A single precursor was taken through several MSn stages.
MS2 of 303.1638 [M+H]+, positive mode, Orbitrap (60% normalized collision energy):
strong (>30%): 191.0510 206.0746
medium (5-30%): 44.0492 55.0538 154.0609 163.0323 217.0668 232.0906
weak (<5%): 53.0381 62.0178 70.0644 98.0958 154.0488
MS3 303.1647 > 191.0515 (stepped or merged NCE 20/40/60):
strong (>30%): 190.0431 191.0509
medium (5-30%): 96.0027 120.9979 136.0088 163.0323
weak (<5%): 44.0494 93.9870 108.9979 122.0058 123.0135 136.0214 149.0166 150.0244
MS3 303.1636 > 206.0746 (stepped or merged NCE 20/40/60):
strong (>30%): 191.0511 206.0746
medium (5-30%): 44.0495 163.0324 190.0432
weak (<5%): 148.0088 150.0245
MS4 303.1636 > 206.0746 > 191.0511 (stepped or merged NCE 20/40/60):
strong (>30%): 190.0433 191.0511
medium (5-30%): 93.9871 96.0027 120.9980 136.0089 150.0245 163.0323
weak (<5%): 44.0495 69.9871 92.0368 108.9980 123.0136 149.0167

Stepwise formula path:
C16H23N4S+ -(C7H14N)-> C9H9N3S+
C16H23N4S+ -(C6H11N)-> C10H12N3S+ -(CH3)-> C9H9N3S+
1. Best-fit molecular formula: C16H22N4S
2. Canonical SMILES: N1(C2CCC2)CCN(c2ncnc3sc(CC)cc23)CC1
